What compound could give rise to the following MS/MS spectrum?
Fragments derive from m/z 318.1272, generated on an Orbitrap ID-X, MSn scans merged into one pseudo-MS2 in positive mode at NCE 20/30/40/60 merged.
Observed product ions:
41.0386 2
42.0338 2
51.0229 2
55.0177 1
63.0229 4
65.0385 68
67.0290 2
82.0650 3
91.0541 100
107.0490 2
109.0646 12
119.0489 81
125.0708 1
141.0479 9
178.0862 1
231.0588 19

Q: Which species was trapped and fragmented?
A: [M+H]+
Q: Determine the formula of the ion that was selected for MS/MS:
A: C16H20N3O2S+
Q: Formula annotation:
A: C16H19N3O2S
Q: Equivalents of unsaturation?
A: 9
Q: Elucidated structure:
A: Cc1cccc(C(=O)Nc2ncc(CN3CCOCC3)s2)c1
